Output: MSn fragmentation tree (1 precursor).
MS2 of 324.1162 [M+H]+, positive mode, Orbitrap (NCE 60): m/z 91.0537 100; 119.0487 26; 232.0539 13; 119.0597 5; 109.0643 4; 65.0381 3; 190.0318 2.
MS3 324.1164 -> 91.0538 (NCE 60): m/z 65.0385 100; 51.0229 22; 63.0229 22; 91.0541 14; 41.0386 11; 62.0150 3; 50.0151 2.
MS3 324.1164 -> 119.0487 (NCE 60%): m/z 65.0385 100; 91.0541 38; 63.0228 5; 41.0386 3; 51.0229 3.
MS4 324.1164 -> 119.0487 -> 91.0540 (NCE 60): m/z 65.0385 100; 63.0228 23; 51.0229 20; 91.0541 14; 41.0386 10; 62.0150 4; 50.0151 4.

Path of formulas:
C18H18N3OS+ -(C11H11N3OS)-> C7H7+
C18H18N3OS+ -(C10H11N3S)-> C8H7O+ -(CO)-> C7H7+
{"formula": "C18H17N3OS", "smiles": "Cc1ccc(C(=O)c2sc(NCc3ccccc3)nc2N)cc1"}
